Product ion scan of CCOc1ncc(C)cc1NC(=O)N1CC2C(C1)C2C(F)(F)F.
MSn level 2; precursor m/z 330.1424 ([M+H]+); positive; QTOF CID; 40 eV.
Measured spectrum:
Dominant	151.0509 [C7H7N2O2+]
Intermediate	115.0359 [C6H5F2+], 133.0403
Minor	95.0608 [C5H7N2+], 105.0452 [C6H5N2+], 123.0556 [C6H7N2O+], 135.0421 [C6H6F3+], 150.0446, 152.0689 [C6H9F3N+], 179.0817 [C9H11N2O2+]
